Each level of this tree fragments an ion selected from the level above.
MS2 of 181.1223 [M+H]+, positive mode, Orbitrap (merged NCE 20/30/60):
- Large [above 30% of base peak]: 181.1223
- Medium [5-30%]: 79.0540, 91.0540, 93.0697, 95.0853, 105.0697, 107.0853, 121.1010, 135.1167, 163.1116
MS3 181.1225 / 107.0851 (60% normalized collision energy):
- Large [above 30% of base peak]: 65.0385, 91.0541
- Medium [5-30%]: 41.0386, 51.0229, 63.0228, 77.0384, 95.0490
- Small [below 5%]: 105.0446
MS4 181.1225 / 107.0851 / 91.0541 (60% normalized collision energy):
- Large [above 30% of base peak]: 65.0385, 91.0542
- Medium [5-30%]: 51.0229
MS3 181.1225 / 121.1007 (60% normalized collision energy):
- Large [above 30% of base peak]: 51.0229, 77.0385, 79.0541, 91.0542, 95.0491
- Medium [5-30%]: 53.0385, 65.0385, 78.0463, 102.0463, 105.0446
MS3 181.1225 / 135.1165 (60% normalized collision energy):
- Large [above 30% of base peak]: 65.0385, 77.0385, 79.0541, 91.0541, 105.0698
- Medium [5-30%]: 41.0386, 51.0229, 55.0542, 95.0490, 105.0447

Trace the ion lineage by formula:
C11H17O2+, minus C3H6O2 gives C8H11+, minus CH4 gives C7H7+
C11H17O2+, minus C2H4O2 gives C9H13+
C11H17O2+, minus CH2O2 gives C10H15+
Q: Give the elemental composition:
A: C11H16O2
Q: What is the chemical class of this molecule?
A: Organoheterocyclic compounds / Benzofurans
Q: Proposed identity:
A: Dihydroactinidiolide
Q: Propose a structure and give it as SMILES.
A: CC1(C)CCCC2(C)OC(=O)C=C12
Q: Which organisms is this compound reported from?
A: Nicotiana tabacum, Vitis vinifera, among others
